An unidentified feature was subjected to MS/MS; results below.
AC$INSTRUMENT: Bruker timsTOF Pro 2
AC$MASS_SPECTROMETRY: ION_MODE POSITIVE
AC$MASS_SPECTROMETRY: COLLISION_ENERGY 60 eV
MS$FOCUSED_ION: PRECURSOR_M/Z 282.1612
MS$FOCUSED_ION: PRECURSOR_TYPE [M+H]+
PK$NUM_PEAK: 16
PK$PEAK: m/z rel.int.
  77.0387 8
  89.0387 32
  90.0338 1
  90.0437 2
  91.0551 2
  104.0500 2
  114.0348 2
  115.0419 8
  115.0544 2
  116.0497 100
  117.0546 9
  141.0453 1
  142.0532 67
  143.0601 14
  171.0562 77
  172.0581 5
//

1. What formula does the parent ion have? C17H20N3O+
2. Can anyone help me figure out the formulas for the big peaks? 171.0562 C10H7N2O+, 142.0532 C9H6N2+, 77.0387 C6H5+
3. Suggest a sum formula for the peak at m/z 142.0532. C9H6N2+
4. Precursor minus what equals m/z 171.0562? C7H13N
5. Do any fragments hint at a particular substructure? 77.0387 = phenyl
6. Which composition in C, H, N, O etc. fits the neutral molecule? C17H19N3O
7. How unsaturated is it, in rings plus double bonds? 10
8. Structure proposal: C1CC2(CCCN2C(=O)c2ccn(-c3ccccc3)n2)C1
